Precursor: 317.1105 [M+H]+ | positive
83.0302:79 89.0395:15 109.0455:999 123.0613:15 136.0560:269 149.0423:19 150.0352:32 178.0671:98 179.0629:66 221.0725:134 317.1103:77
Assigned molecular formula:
C17H14F2N2O2
What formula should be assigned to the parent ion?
C17H15F2N2O2+
Structural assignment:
O=C1CC(c2ccc(F)cc2)NC(=O)N1Cc1ccccc1F
Which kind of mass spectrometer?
Bruker timsTOF Pro 2
CE:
stepped 20/40/60 eV
Collision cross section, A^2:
168.8
